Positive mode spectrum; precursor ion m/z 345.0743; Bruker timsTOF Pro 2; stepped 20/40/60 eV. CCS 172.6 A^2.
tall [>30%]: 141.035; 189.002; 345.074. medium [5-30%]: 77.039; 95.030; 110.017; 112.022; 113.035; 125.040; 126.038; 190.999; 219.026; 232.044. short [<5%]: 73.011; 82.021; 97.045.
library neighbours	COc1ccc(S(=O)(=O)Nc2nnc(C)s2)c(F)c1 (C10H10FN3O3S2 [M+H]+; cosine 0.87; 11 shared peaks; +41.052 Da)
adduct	[M+H]+
formula	C14H17FN2O3S2
precursor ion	C14H18FN2O3S2+
fragments	232.044 C9H11FNO3S+, 189.002 C7H6FO3S+, 95.030 C6H4F+
smiles	COc1ccc(S(=O)(=O)N(C)CCc2ncc(C)s2)c(F)c1
